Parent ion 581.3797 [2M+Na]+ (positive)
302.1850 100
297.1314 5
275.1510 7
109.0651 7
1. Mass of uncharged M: 279.1947
2. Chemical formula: C15H25N3O2
3. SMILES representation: O=C(COCc1ccnn1C)N1CCCC1C(C)(C)C
4. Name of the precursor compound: 1-(2-tert-butylpyrrolidin-1-yl)-2-[(1-methyl-1H-pyrazol-5-yl)methoxy]ethan-1-one
5. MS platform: Bruker timsTOF Pro 2
6. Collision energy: 20/40/60 eV combined
7. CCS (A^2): 234.5
